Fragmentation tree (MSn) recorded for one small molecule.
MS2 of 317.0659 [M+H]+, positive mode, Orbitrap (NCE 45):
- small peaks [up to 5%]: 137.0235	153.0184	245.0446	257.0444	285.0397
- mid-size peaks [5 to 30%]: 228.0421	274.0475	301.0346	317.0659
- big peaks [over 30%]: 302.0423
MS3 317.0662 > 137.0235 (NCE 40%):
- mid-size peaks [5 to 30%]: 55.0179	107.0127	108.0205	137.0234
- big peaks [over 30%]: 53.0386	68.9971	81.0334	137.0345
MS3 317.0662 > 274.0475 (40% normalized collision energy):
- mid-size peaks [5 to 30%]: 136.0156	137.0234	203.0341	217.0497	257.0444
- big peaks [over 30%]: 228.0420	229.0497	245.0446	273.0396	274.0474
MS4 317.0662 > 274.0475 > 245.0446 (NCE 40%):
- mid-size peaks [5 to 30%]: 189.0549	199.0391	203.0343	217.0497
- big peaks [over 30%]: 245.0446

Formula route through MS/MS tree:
C16H13O7+ -(C2H3O)-> C14H10O6+ -(CHO)-> C13H9O5+
- Molecular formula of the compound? C16H12O7
- Into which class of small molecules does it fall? Flavonoids / O-methylated flavonoids
- What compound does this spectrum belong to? 3-O-Methylquercetin
- Any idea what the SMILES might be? COc1c(-c2ccc(O)c(O)c2)oc2cc(O)cc(O)c2c1=O
